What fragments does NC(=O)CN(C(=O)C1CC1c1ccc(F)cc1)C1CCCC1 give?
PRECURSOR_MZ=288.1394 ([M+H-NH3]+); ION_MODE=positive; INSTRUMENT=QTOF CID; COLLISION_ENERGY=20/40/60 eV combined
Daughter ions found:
98.097[24%] = C6H12N+
109.046[16%] = C7H6F+
115.055[24%]
125.039[9%]
133.046[11%] = C9H6F+
135.061[33%] = C9H8F+
145.046[54%] = C10H6F+
163.056[100%] = C10H8FO+
260.145[5%] = C16H19FNO+
288.140[9%] = C17H19FNO2+
CCS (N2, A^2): 169.0
